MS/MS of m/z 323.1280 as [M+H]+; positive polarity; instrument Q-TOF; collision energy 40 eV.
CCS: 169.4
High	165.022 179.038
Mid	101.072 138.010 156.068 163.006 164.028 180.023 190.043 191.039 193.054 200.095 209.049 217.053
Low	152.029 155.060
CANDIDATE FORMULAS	C13H24ClN2O3P (-1.8 ppm), C7H21Cl2FN8O (+2.4 ppm), C15H19ClN4O2 (+3.3 ppm), C11H17F3N6S (+6.1 ppm); 59 CHNOPSFCl formulas within 10 ppm
FORMULA	C15H19ClN4O2
FRAGMENTS	179.038 C9H8ClN2+, 165.022 C8H6ClN2+, 163.006 C8H4ClN2+
GROUPS	amide, tertiary amine, aniline nitrogen, nitrile, benzene ring, morpholine, aryl chloride
SMILES	CN(CC(N)=O)CC1CN(c2c(Cl)cccc2C#N)CCO1
